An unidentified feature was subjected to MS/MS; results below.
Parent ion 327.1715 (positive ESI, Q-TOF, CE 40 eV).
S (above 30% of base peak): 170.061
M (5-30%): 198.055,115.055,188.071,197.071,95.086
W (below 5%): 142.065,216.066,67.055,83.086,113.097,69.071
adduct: [M+H]+
formula: C19H22N2O3
groups: amide; benzene ring; pyridine
smiles: CC(NC(=O)c1ccc(Oc2ccccc2)cn1)C1CCOCC1
